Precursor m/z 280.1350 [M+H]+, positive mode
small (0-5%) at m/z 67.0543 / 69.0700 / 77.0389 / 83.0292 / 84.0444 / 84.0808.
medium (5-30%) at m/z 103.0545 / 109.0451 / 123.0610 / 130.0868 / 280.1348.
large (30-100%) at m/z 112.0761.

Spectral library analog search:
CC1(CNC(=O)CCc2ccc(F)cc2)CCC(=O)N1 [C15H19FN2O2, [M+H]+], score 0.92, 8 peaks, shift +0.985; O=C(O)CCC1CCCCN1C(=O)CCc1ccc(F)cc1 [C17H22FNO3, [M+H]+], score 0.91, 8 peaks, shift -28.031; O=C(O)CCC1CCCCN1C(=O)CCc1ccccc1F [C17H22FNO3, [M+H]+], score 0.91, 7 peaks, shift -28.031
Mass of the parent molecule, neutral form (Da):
279.1271
Molecular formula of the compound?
C15H18FNO3
What's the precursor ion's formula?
C15H19FNO3+
Annotate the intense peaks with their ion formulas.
130.0868 C6H12NO2+, 123.0610 C8H8F+, 112.0761 C6H10NO+, 109.0451 C7H6F+, 103.0545 C8H7+, 77.0389 C6H5+, 69.0700 C5H9+
Structurally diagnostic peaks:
109.0451 = fluorobenzyl; 77.0389 = phenyl
What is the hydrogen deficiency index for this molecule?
7
Compound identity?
3-[3-(4-fluorophenyl)propanamido]cyclopentane-1-carboxylic acid
Write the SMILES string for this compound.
O=C(CCc1ccc(F)cc1)NC1CCC(C(=O)O)C1
Which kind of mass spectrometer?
Bruker timsTOF Pro 2
Which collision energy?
stepped 20/40/60 eV
CCS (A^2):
162.8
